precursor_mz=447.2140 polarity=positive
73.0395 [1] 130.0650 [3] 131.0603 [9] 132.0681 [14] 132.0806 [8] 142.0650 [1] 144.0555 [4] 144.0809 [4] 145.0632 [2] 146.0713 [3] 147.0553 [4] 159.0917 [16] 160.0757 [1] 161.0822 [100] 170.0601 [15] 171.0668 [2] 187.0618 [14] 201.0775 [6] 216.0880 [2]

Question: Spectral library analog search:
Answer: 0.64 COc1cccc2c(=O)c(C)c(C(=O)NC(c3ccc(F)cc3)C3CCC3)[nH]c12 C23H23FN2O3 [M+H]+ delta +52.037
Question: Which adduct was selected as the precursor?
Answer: [M+H]+
Question: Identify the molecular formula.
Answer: C24H26N6O3
Question: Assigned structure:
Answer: CC(C)(C)OC(=O)NC(Cc1c[nH]c2ccccc12)C(=O)NNc1ncnc2ccccc12
Question: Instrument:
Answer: Orbitrap ID-X
Question: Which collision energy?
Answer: NCE 60
